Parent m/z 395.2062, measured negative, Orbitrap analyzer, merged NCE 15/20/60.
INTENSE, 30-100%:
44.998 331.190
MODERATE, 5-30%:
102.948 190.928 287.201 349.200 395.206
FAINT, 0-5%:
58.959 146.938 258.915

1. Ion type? [M+HCOO]-
2. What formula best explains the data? C20H30O5
3. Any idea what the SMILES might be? C=C1CCC2C(C)(CO)C(O)CCC2(C)C1CC=C1C(=O)OCC1O
4. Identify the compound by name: Andrographolide
5. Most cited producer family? Acanthaceae
